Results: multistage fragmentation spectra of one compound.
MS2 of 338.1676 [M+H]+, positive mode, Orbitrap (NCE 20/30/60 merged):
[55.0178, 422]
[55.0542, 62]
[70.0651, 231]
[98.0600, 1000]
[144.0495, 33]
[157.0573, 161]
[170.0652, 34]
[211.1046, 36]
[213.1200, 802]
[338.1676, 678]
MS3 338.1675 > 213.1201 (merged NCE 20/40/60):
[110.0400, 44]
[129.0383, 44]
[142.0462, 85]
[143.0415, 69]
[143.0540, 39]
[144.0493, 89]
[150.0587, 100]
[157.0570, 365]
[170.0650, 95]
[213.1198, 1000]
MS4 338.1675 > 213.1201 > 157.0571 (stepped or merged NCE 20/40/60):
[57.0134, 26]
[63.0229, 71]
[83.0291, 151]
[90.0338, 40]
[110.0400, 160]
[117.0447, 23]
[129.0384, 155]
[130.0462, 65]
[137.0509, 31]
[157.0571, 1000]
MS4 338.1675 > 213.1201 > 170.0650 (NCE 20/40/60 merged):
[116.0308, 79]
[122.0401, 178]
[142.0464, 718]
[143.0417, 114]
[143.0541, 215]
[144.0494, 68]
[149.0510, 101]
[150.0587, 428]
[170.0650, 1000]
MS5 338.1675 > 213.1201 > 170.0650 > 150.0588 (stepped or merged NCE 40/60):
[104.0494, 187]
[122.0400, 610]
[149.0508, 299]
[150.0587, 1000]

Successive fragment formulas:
C17H22F2N3O2+ -(C6H7NO2)-> C11H15F2N2+ -(C4H8)-> C7H7F2N2+
C17H22F2N3O2+ -(C6H7NO2)-> C11H15F2N2+ -(C3H7)-> C8H8F2N2+ -(FH)-> C8H7FN2+
FORMULA: C17H21F2N3O2
SMILES: O=C1CCCC(C(=O)Nc2cc(F)c(F)cc2N2CCCCC2)N1
